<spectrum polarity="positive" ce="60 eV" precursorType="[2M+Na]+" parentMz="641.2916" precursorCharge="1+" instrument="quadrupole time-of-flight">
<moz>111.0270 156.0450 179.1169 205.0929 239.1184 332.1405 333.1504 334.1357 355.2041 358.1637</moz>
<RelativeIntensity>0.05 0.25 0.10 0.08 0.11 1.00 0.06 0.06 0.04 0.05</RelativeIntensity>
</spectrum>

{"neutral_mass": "309.1511", "formula": "C15H23N3O2S", "rdbe": "6", "smiles": "Cc1ccc(CNC(=O)NCC(=O)NC2CCCCC2)s1", "name": "N-cyclohexyl-2-({[(5-methylthiophen-2-yl)methyl]carbamoyl}amino)acetamide"}
